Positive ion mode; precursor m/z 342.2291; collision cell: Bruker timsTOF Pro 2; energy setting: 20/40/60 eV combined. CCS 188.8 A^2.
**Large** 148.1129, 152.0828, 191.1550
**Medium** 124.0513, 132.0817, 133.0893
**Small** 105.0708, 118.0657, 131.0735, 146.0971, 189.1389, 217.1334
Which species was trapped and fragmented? [M+H]+. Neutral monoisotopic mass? 341.2216. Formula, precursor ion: C19H28N5O+. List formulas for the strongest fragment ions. 191.1550 C12H19N2+, 152.0828 C7H10N3O+, 148.1129 C10H14N+. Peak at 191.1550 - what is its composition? C12H19N2+. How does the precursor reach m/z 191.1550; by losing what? C7H9N3O. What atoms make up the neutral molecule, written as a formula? C19H27N5O. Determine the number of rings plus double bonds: 9. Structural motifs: aniline nitrogen; urea; benzene ring; piperazine; pyrazole. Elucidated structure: c1(C)ccc(C)c(N2CCN(C(=O)Nc3cn(C)nc3CC)CC2)c1.
